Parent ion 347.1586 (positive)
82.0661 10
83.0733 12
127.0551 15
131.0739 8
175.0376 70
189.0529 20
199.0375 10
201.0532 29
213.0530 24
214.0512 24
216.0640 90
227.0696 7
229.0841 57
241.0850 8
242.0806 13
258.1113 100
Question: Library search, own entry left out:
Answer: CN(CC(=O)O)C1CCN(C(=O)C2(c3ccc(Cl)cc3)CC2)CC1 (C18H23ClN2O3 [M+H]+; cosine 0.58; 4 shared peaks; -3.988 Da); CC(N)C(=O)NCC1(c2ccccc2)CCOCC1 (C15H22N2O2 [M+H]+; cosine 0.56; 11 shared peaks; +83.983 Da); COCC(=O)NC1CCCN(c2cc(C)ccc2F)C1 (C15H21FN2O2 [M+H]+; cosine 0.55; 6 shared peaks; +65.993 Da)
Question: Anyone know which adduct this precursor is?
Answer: [M+H]+
Question: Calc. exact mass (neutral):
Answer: 346.1504
Question: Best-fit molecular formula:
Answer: C16H21F3N2O3
Question: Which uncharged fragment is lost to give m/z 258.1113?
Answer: CH6F3N
Question: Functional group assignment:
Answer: alcohol; urea; benzene ring; piperidine; trifluoromethyl
Question: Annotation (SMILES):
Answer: CCNC(=O)N1CCC(O)(Cc2ccc(OC(F)(F)F)cc2)CC1
Question: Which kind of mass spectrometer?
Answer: Bruker timsTOF Pro 2
Question: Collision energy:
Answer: 40 eV
Question: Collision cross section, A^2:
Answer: 183.8
